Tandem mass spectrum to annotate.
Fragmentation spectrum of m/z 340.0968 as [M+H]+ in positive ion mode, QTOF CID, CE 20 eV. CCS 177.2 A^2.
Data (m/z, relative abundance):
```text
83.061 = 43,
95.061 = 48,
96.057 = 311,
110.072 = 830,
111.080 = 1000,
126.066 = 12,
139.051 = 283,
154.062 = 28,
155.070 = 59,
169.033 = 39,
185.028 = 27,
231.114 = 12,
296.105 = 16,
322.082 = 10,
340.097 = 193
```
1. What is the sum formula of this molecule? C14H17N3O5S
2. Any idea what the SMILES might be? COc1ccc(C)cc1S(=O)(=O)NC(C(=O)O)c1ccnn1C
